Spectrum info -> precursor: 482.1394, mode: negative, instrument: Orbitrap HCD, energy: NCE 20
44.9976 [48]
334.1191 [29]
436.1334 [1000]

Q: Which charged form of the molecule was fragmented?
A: [M+HCOO]-
Q: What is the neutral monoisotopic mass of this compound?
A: 437.1409
Q: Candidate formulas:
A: C23H23N3O4S (+0.6 ppm), C17H29Cl2N5O2S (-1.6 ppm), C17H26Cl2FN5O3 (+3.5 ppm), C28H20FNO3 (-3.5 ppm), C14H22F3N9S2 (+4.6 ppm); 104 CHNOPSFCl formulas within 5 ppm
Q: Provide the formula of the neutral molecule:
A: C23H23N3O4S
Q: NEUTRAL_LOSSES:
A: CH2O2 (formic acid from the adduct) to 436.1334
Q: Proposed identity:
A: N-(4-{[2-(5-METHOXY-1H-INDOL-3-YL)ETHYL]CARBAMOYL}PHENYL)-5,6-DIHYDRO-1,4-OXATHIINE-2-CARBOXAMIDE
Q: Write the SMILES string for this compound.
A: COc1ccc2[nH]cc(CCNC(=O)c3ccc(NC(=O)C4=CSCCO4)cc3)c2c1
